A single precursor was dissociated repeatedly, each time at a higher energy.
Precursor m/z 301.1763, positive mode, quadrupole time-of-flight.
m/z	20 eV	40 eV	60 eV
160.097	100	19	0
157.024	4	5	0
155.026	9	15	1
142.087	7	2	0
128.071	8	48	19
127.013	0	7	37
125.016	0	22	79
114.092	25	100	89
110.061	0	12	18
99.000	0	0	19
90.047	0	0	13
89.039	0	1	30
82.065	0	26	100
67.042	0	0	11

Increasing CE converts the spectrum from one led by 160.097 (C7H14NO3+) to one led by 82.065 (C5H8N+).
Adduct	[M+H]+
Fragments	160.097 C7H14NO3+, 128.071 C6H10NO2+, 114.092 C6H12NO+, 110.061 C6H8NO+, 90.047 C7H6+, 89.039 C7H5+, 82.065 C5H8N+, 67.042 C4H5N+
Formula	C14H24N2O5
Smiles	COCC1(C(=O)O)CCCN1C(=O)CNC(=O)C(C)(C)C
Name	1-[2-(2,2-dimethylpropanamido)acetyl]-2-(methoxymethyl)pyrrolidine-2-carboxylic acid
